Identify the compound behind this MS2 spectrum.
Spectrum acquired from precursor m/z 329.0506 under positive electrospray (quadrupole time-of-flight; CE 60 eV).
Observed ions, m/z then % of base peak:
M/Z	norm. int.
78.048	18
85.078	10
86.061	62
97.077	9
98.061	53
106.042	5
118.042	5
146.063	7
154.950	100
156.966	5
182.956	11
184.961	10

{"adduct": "[M+H]+", "neutral_mass": "328.0423", "precursor_ion": "C13H18BrN2O3+", "fragments": "154.950 C6H4Br+; 98.061 C5H8NO+; 86.061 C4H8NO+", "formula": "C13H17BrN2O3", "rdbe": "6", "groups": "amide, benzene ring, aryl bromide", "smiles": "CC(=O)NCCNC(=O)CCOc1cccc(Br)c1"}
